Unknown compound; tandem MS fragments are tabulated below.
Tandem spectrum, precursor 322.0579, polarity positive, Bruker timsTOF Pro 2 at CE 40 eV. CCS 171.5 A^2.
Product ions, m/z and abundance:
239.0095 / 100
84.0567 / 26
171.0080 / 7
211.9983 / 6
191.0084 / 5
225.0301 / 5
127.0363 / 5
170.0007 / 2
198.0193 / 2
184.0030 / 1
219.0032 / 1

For [M+H]+ the neutral molecule weighs 322.0579 - 1.0073 = 321.0506.
Formula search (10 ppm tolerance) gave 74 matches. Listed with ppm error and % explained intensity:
C9H13Cl2N7O2 -0.5 ppm, 100%
C12H8FN5O5 -1.0 ppm, 100%
C15H7N5O4 +2.6 ppm, 100%
C13H9F2N5OS +3.2 ppm, 100%
Fragment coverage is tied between C13H9F2N5OS and C15H7N5O4; the assignment is C13H9F2N5OS (+3.2 ppm, RDBE 11).
Peak-by-peak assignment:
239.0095 C10H5F2N2OS+, loss of C3H5N3
84.0567 C3H6N3+, loss of C10H4F2N2OS
Fragment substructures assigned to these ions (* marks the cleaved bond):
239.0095 *C(=O)Nc1nc(-c2cc(F)ccc2F)cs1
84.0567 *c1cnnn1C
Name: N-[4-(2,5-difluorophenyl)-1,3-thiazol-2-yl]-1-methyl-1H-1,2,3-triazole-5-carboxamide; Formula: C13H9F2N5OS; SMILES: Fc1ccc(F)cc1-c1csc(NC(=O)c2cnnn2C)n1
